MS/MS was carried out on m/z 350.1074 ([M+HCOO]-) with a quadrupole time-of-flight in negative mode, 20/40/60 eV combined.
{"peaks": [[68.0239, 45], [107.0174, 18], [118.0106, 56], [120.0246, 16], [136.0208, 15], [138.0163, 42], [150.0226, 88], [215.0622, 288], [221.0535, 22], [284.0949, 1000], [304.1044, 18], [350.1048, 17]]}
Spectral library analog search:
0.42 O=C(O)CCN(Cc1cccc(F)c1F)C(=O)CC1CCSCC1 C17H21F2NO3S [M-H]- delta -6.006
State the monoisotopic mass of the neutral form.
305.1088
Elemental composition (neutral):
C14H13F2N5O
Q: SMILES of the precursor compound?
N#Cc1cc(F)c(N2CCC(O)(Cn3ccnn3)C2)c(F)c1
